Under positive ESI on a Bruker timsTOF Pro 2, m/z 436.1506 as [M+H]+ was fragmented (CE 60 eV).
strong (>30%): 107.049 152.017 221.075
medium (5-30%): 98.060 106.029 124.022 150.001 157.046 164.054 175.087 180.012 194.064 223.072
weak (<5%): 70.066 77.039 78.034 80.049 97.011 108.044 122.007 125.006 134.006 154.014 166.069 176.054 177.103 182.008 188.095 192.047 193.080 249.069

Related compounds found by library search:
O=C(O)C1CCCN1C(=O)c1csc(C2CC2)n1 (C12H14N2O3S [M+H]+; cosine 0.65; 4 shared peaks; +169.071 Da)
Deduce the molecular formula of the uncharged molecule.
C21H23F2N3O3S
Elemental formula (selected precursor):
C21H24F2N3O3S+
Main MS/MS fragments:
221.075 C11H13N2OS+; 180.012 C8H6NO2S+; 157.046 C8H7F2O+; 150.001 C7H4NOS+; 124.022 C6H6NS+; 107.049 C7H7O+; 106.029 C6H4NO+; 98.060 C5H8NO+
Which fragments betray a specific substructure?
107.049 = hydroxybenzyl, 77.039 = phenyl
Translate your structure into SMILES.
CN(Cc1ccc(OC(F)F)cc1)C(=O)CSc1ccc(C(=O)N2CCCC2)cn1
